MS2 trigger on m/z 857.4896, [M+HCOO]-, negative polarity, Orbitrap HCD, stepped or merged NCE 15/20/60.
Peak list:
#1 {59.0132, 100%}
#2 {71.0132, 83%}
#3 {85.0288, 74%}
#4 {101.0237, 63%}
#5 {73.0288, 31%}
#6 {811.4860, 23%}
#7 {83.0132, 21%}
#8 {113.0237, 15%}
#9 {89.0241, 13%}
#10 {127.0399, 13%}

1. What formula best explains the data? C43H72O14
2. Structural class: Lipids and lipid-like molecules / Prenol lipids
3. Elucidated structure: C1CC2(C)C(CCC3(C)C2C(OC)C=C2C4CC(C)(C)CCC4(CO)C(O)CC23C)C(C)(CO)C1OC1OC(C)C(O)C(OC2OC(CO)C(O)C(O)C2O)C1O
